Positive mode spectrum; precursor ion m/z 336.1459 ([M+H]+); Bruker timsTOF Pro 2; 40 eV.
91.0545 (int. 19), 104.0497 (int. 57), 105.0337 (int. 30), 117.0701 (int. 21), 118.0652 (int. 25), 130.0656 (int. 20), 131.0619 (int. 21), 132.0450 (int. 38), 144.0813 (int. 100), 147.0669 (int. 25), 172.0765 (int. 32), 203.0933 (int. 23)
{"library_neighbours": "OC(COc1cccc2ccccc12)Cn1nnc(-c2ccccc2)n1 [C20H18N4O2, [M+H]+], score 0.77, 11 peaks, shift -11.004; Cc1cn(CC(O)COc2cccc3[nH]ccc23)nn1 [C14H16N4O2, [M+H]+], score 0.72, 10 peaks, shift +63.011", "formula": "C18H17N5O2", "groups": "alcohol; benzene ring; indole", "smiles": "OC(COc1cccc2[nH]ccc12)Cn1nnc(-c2ccccc2)n1", "name": "1-(1H-indol-4-yloxy)-3-(5-phenyl-2H-1,2,3,4-tetrazol-2-yl)propan-2-ol"}
